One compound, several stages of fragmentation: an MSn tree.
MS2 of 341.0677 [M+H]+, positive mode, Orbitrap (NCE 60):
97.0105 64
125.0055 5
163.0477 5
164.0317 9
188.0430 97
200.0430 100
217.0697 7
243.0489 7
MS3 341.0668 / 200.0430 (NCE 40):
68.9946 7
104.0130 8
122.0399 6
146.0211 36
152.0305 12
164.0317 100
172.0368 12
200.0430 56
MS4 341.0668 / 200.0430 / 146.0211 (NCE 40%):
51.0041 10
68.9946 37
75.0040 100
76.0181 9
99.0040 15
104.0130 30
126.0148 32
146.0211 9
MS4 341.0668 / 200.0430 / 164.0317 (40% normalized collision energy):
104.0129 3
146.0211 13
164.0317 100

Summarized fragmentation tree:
C14H12F3N4OS+, minus C6H7NOS gives C8H5F3N3+, minus C2H2N2 gives C6H3F3N+
formula	C14H11F3N4OS
smiles	O=C(Cc1ccsc1)NCc1nnc2cc(C(F)(F)F)ccn12
